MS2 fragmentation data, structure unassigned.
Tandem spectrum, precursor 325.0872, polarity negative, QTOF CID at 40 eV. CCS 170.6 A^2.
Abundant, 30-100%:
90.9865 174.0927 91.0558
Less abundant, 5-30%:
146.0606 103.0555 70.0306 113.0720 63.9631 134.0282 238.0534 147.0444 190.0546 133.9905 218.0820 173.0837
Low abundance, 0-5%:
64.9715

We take [M-H]-, so the intact neutral weighs 325.0872 + 1.0073 = 326.0945 Da.
Entry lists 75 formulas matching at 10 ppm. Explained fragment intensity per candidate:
C13H16FN4O3P +0.2 ppm, 94%
C14H18N2O5S +2.6 ppm, 97%
C12H15FN6O2S -5.0 ppm, 97%
Fragment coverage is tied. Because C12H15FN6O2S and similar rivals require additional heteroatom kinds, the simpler C14H18N2O5S is chosen (+2.6 ppm; RDBE 7).
Formulas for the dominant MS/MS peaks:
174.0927 C11H12NO-, loss of C3H5NO4S
146.0606 C9H8NO-, loss of C5H9NO4S
113.0720 C5H9N2O-, loss of C9H8O4S
103.0555 C8H7-, loss of C6H10N2O5S
91.0558 C7H7-, loss of C7H10N2O5S
90.9865 C2H3O2S-, loss of C12H14N2O3
70.0306 C3H4NO-, loss of C11H13NO4S
These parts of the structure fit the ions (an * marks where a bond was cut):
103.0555 *CCc1ccc(*)cc1
91.0558 *Cc1ccc(*)cc1
70.0306 *CCNC(*)=O
Everything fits CN1CCC(C(=O)NCCc2ccc(C(=O)O)cc2)S1(=O)=O, a C14H18N2O5S molecule.
